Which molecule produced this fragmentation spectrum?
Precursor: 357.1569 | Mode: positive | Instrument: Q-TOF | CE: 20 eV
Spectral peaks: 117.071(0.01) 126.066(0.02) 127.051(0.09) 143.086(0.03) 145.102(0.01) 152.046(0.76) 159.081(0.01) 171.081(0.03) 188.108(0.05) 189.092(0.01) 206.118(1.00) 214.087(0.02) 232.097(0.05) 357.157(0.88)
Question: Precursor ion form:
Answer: [M+H]+
Question: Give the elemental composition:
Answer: C18H20N4O4
Question: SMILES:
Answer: COc1nccc(NC(=O)N2CCC(c3ccccc3C(=O)O)CC2)n1
